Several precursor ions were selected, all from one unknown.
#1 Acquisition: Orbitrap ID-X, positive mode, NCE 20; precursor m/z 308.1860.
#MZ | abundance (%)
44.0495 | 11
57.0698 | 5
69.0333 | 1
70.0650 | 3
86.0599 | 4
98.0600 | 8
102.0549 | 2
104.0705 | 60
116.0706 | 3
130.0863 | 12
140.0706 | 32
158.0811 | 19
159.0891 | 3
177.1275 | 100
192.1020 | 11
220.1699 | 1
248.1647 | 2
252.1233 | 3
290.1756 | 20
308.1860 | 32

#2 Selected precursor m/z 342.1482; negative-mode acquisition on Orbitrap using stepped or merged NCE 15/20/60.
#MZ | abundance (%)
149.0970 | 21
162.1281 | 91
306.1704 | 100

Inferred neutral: 307.1787 from 308.1860 as [M+H]+; 307.1788 from 342.1482 as [M+Cl]-
Formula: C17H25NO4
Fragments: from the [M+Cl]- precursor, 306.1704 C17H24NO4-, 162.1281 C11H16N-, 149.0970 C10H13O-
Smiles: CC(Oc1cccc(C(C)(C)C)c1)C(=O)N(C)CCC(=O)O
